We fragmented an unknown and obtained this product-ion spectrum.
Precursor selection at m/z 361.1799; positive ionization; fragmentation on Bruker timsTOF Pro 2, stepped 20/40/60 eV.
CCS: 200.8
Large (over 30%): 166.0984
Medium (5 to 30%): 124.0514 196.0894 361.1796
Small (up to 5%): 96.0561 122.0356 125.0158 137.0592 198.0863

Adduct [M+H]+ -> M = 361.1799 - 1.0073 = 360.1726 Da
Exam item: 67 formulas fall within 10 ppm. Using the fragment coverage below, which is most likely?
C15H26FN4O3P -0.1 ppm, 100%
C14H22F2N6O3 +1.3 ppm, 100%
C19H25ClN4O +2.6 ppm, 97%
C17H21FN6O2 +4.5 ppm, 100%
Fragments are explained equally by C19H25ClN4O and C14H22F2N6O3; identified formula C19H25ClN4O (+2.6 ppm, RDBE 9).
MS2 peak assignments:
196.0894 C11H15ClN+, loss of C8H11N3O
124.0514 C5H6N3O+, loss of C14H20ClN
The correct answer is 4-(4-chlorophenyl)-N-(1-methyl-3-propyl-1H-pyrazol-5-yl)piperidine-1-carboxamide, C19H25ClN4O, SMILES CCCc1cc(NC(=O)N2CCC(c3ccc(Cl)cc3)CC2)n(C)n1.
